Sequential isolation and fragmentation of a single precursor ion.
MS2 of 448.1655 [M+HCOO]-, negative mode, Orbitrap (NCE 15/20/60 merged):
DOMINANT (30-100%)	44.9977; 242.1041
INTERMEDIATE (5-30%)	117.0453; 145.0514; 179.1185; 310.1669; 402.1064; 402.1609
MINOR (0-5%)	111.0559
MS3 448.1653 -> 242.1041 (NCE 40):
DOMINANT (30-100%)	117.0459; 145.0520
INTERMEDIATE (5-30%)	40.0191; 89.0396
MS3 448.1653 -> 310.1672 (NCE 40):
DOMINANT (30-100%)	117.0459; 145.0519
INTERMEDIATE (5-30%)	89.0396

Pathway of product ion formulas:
C20H26N5O5S- -(C8H14O4S)-> C12H12N5O-
C20H26N5O5S- -(C3H6O4S)-> C17H20N5O-
formula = C19H25N5O3S
smiles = CC(C(=O)N1CCS(=O)(=O)C2(CCCCC2)C1)n1nnc(-c2ccccc2)n1
